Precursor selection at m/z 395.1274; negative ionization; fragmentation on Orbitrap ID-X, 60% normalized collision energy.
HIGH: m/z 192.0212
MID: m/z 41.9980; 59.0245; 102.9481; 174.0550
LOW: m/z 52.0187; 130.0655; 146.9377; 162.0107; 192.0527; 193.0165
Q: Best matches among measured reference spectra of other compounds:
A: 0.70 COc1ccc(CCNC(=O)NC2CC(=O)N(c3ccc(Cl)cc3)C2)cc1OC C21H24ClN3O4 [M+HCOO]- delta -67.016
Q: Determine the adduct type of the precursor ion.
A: [M-H]-
Q: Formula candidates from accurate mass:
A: C21H21ClN4O2 (-1.6 ppm), C24H19F3O2 (+2.4 ppm), C14H17F5N6O2 (+3.4 ppm); 80 CHNOPSFCl formulas within 5 ppm
Q: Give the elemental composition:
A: C21H21ClN4O2
Q: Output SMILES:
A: Cc1cc2cc(CNC(=O)NC3CC(=O)N(c4ccc(Cl)cc4)C3)ccc2[nH]1
